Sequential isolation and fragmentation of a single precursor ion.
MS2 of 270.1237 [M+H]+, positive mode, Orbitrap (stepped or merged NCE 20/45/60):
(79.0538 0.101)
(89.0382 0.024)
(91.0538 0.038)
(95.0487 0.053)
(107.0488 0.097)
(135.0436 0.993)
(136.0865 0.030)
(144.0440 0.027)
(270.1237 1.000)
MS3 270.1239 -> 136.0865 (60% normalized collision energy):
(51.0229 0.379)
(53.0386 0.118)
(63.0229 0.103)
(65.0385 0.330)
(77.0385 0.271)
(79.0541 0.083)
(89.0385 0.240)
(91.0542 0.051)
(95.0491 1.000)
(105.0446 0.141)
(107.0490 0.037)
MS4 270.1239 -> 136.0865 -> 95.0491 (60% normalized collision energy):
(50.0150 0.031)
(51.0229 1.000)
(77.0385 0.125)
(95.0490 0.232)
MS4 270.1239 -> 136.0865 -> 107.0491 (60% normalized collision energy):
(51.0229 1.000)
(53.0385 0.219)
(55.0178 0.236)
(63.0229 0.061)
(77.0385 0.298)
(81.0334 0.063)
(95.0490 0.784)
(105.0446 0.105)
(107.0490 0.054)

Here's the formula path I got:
C15H16N3O2+ -(C8H6O2)-> C7H10N3+
Question: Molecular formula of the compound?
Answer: C15H15N3O2
Question: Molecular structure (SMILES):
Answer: n1cnc(NCc2cccc(C(=O)O)c2)c2c1CCC2
